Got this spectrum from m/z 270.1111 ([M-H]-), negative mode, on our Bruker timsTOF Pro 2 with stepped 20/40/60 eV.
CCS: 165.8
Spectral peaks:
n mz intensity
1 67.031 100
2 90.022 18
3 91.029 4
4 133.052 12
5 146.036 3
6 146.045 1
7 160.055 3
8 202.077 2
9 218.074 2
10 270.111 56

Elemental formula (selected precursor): C12H12N7O-. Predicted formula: C12H13N7O. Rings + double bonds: 10. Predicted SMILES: Cn1nnc2cc(C(=O)NCCn3ccnc3)cnc21.
